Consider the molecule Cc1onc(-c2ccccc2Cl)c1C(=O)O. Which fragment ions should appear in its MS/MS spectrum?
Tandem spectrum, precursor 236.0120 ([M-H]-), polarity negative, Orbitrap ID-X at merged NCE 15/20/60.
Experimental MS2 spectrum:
MZ           height       annotation
82.030       42           C4H4NO-
126.996      15
150.011      13           C8H5ClN-
192.022      100          C10H7ClNO-
236.012      6            C11H7ClNO3-
